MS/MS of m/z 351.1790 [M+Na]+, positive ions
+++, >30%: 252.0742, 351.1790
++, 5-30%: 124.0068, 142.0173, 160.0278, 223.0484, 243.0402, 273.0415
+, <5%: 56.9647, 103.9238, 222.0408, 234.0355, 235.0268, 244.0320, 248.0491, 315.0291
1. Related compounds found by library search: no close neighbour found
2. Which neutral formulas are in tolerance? C18H24N4O2 (-0.4 ppm), C10H28N6O4S (+1.5 ppm), C11H24N10S (-2.5 ppm), C13H27F3N4S (-3.3 ppm), C17H28O6 (+3.6 ppm); 16 CHNOPSFCl formulas within 5 ppm
3. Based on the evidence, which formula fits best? C18H24N4O2
4. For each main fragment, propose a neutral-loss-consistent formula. 223.0484 C11H8N2NaO2+
5. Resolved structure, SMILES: Cc1c(NC(=O)N2CCC(C)CC2)c(=O)n(-c2ccccc2)n1C
6. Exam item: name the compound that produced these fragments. N-(1,5-dimethyl-3-oxo-2-phenyl-2,3-dihydro-1H-pyrazol-4-yl)-4-methyl-1-piperidinecarboxamide
7. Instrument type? Orbitrap ID-X, MSn scans merged into one pseudo-MS2
8. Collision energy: merged NCE 20/30/40/60
